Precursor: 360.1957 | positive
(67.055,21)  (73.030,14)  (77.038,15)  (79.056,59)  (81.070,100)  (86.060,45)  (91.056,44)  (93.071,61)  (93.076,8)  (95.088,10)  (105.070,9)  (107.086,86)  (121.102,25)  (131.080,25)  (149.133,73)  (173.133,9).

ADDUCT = [M+NH4]+
CANDIDATE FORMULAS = C16H26N2O4S (+1.6 ppm), C22H21F3 (+6.8 ppm), C13H30N2O4S2 (-8.3 ppm), C12H22N8O2S (+9.4 ppm); 54 CHNOPSFCl formulas within 10 ppm
FORMULA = C16H26N2O4S
NAME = 4-[(adamantan-2-yl)methanesulfonyl]morpholine-2-carboxamide
SMILES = NC(=O)C1CN(S(=O)(=O)CC2C3CC4CC(C3)CC2C4)CCO1
INSTRUMENT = Bruker timsTOF Pro 2
COLLISION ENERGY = 60 eV
CCS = 272.6
